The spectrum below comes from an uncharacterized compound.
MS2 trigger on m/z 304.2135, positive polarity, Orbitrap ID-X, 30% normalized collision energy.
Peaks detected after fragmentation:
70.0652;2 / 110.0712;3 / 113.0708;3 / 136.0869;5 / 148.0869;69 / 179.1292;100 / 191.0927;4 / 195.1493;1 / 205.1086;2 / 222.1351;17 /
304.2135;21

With [M+H]+ as the ion type, we get M = 304.2135 - 1.0073 = 303.2062.
Mass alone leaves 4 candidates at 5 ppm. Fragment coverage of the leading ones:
C16H25N5O +1.0 ppm, 100%
C16H33NS2 +2.6 ppm, 12%
C13H26FN5O2 -2.7 ppm, 4%
C14H30N3O2P -4.4 ppm, 4%
The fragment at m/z 179.1292 argues against C16H33NS2, since only C16H25N5O gives a fit, namely C9H15N4+.
The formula C16H25N5O best accounts for the observed fragments, at +1.0 ppm and RDBE 7.
Which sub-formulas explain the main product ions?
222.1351 C10H16N5O+, loss of C6H10
191.0927 C9H11N4O+, loss of C7H15N
179.1292 C9H15N4+, loss of C7H11NO
148.0869 C8H10N3+, loss of C8H16N2O
136.0869 C7H10N3+, loss of C9H16N2O
We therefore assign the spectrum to c1cc(C)nnc1N1CC(N(C)C(=O)NC2CCCCC2)C1, a compound of formula C16H25N5O.
